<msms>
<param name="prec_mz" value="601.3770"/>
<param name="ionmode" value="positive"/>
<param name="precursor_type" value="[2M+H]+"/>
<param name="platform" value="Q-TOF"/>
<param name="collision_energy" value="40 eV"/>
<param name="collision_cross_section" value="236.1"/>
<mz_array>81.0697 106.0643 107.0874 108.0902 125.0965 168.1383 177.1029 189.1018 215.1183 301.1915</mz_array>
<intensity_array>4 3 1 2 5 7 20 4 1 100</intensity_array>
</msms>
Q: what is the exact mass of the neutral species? 300.1838. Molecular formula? C18H24N2O2. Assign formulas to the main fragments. 301.1915 C18H25N2O2+, 189.1018 C11H13N2O+, 177.1029 C10H13N2O+, 168.1383 C10H18NO+, 125.0965 C8H13O+, 81.0697 C6H9+. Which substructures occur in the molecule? lactam, secondary amine, benzene ring. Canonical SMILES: O=C1C(NC2CCCC3OCCC23)CCN1c1ccccc1.
